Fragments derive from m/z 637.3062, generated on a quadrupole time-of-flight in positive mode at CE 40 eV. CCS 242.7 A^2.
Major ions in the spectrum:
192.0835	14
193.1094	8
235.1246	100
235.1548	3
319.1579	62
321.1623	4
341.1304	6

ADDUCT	[2M+H]+
FORMULA	C16H19FN4O2
PRECURSOR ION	C32H39F2N8O4+
FRAGMENTS	235.1246 C13H16FN2O+
SMILES	Cc1nnc(CN2CCCN(C(=O)c3ccc(F)cc3)CC2)o1
